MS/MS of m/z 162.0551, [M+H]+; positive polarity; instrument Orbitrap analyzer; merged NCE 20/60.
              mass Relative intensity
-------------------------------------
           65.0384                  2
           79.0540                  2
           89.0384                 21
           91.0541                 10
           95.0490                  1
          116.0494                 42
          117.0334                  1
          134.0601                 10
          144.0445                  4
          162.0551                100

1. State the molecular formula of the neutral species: C9H7NO2
2. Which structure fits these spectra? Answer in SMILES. O=c1[nH]ccc2c(O)cccc12
3. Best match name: 1,5-isoquinolinediol
